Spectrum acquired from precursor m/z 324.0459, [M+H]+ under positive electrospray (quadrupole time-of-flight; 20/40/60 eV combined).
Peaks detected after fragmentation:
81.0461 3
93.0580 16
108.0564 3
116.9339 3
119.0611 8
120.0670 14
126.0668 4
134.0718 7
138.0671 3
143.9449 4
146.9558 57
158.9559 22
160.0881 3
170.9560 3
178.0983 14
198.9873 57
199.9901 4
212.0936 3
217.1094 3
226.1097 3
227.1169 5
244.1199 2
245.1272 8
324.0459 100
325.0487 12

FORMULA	C12H14BrN5O
SMILES	OCc1ccnc(NCC2(n3cc(Br)cn3)CC2)n1
NAME	[2-({[1-(4-bromo-1H-pyrazol-1-yl)cyclopropyl]methyl}amino)pyrimidin-4-yl]methanol
